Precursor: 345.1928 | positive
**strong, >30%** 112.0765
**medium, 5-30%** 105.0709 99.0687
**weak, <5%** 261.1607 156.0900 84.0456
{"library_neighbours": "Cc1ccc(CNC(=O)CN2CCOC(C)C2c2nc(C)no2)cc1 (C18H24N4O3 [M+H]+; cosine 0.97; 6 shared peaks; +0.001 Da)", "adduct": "[M+H]+", "neutral_mass": "344.1848", "formula": "C18H24N4O3", "fragments": "261.1607 C15H21N2O2+, 112.0765 C6H10NO+, 105.0709 C8H9+", "smiles": "Cc1noc(C2C(C)OCCN2CC(=O)NCc2ccccc2C)n1", "name": "2-[(2R,3S)-2-methyl-3-(3-methyl-1,2,4-oxadiazol-5-yl)morpholin-4-yl]-N-[(2-methylphenyl)methyl]acetamide", "instrument": "Bruker timsTOF Pro 2", "collision_energy": "40 eV", "ccs": "183.4"}
